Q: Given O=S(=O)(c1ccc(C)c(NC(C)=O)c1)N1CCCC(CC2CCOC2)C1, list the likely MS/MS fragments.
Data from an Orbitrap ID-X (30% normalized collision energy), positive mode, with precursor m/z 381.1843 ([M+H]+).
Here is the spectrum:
mz = [84.0804,96.0805,97.0883,124.1120,125.1196,138.1276,152.1432,163.0553,168.1383,169.1461,230.0484,339.1741]
rel = [291,144,66,71,466,149,168,84,570,999,73,136]
label = ["C5H10N+","C6H10N+","C6H11N+","C8H14N+","C8H15N+","C9H16N+","C10H18N+","","C10H18NO+","C10H19NO+","","C17H27N2O3S+"]
